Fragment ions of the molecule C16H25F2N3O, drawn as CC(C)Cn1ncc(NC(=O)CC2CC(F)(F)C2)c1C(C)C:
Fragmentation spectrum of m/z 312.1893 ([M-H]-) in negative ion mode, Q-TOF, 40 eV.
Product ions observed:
65.0407,61
85.0463,3 (C5H6F-)
108.0451,3 (C6H6NO-)
133.0393,3 (C7H5N2O-)
147.0803,3
150.0672,100 (C7H8N3O-)
215.1069,13 (C12H13N3O-)
272.1752,8 (C16H22N3O-)
272.1814,3
Ion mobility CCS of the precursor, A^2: 180.8
